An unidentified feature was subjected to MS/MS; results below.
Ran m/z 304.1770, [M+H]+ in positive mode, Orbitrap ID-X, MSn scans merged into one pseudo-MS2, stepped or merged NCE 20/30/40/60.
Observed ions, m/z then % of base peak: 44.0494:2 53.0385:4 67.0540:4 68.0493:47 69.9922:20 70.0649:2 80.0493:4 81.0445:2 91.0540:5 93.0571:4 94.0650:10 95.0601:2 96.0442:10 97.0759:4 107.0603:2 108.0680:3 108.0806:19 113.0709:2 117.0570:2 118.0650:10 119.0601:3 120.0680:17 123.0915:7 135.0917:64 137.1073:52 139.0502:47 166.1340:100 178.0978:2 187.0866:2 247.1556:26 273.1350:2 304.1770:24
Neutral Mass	303.1695
Precursor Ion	C15H22N5O2+
Fragments	166.1340 C9H16N3+; 137.1073 C8H13N2+; 135.0917 C8H11N2+
Formula	C15H21N5O2
Rdbe	8
Groups	urea; pyrimidine
Smiles	Cc1nc(NC(=O)N(C)Cc2cnc(C(C)C)nc2)oc1C
